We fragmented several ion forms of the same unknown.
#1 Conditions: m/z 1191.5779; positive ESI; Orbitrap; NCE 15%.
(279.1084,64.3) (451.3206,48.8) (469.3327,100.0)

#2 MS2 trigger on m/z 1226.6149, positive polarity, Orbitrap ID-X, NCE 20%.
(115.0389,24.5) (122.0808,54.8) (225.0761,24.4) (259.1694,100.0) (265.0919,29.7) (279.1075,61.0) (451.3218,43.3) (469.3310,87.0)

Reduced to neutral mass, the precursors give 1208.5812 from 1191.5779 as [M+H-H2O]+, 1208.5811 from 1226.6149 as [M+NH4]+.
formula: C57H92O27
fragments: from the [M+NH4]+ precursor, 279.1075 C11H19O8+, 265.0919 C10H17O8+, 115.0389 C5H7O3+
class: Terpene glycosides
smiles: CC1OC(OC2C(OC(=O)C34CCC(C)(C)CC3C3=CCC5C6(C)CC(O)C(OC7OC(CO)C(O)C(O)C7O)C(C)(CO)C6C(O)CC5(C)C3(C)CC4)OCC(O)C2O)C(O)C(O)C1OC1OCC(O)C(OC2OCC(O)(CO)C2O)C1O
name: Butyroside A
